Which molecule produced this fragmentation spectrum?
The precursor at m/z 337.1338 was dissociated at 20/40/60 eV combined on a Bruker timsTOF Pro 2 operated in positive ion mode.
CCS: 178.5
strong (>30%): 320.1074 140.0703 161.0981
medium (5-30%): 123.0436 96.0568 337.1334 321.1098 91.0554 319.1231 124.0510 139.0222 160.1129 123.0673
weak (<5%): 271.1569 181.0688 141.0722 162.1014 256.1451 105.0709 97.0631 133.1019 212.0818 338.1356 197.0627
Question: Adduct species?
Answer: [M+H]+
Question: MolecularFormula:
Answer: C15H20N4O3S
Question: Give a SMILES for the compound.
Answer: O=S(=O)(Nc1c(C(N)=O)n[nH]c1C)c1ccc(CC(C)C)cc1
